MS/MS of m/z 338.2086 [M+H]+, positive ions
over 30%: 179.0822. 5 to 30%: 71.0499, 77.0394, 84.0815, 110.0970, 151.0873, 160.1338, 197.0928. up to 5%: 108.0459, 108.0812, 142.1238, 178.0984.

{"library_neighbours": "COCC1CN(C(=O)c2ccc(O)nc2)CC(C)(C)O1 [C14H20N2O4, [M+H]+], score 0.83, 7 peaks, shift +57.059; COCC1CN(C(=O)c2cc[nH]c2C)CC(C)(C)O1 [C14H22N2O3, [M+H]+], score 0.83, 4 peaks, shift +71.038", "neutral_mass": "337.2002", "candidate_formulas": "C17H33ClFNS (+2.1 ppm), C17H27N3O4 (+3.5 ppm), C22H27NO2 (-8.5 ppm); 25 CHNOPSFCl formulas within 10 ppm", "formula": "C17H27N3O4", "precursor_ion": "C17H28N3O4+", "groups": "amide; methoxy; morpholine", "name": "5,6-diethyl-4-[6-(methoxymethyl)-2,2-dimethylmorpholine-4-carbonyl]-2,3-dihydropyridazin-3-one", "smiles": "CCc1n[nH]c(=O)c(C(=O)N2CC(COC)OC(C)(C)C2)c1CC", "instrument": "Bruker timsTOF Pro 2", "collision_energy": "40 eV"}
